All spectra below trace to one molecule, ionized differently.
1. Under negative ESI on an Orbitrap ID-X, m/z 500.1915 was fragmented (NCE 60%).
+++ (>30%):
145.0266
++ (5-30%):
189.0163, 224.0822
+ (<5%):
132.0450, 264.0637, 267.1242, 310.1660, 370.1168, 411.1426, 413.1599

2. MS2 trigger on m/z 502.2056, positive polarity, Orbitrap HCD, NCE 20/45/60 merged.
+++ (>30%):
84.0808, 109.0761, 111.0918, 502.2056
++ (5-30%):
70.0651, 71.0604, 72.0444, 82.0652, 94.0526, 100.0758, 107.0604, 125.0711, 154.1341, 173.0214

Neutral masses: 501.1988 from 500.1915 as [M-H]-; 501.1983 from 502.2056 as [M+H]+.
FORMULA	C25H26F3N5O3
FRAGMENTS	from the [M+H]+ precursor, 173.0214 C8H4F3O+
SMILES	CN(C)c1nc(Cc2ccc(NC(=O)c3ccc(C(F)(F)F)cc3)cc2)nc(N(C)C)c1CC(=O)O
